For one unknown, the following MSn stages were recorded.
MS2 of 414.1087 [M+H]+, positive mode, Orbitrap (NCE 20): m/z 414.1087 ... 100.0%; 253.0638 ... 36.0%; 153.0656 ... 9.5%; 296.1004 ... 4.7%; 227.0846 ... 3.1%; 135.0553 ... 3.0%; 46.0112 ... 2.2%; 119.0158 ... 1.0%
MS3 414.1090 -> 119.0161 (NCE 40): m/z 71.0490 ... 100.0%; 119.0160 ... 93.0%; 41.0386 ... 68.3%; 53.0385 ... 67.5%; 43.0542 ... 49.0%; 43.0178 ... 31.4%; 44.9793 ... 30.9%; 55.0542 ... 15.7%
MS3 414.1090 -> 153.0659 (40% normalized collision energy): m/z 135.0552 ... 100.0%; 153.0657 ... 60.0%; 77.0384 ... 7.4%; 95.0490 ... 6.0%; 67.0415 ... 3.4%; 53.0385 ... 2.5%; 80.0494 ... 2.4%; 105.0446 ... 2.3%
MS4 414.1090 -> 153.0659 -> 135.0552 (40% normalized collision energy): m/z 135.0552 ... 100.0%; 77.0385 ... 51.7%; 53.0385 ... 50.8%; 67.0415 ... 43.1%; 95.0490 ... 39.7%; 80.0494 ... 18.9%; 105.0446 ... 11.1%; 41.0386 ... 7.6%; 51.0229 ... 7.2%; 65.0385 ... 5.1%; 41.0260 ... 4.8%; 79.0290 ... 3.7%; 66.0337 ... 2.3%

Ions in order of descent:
C18H19F3N3O3S+ -(C14H12F3N3O)-> C4H7O2S+
Neutral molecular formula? C18H18F3N3O3S. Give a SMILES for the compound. O=C(Nc1ccccc1C(F)(F)F)c1c2c(nn1C1CCS(=O)(=O)C1)CCC2.
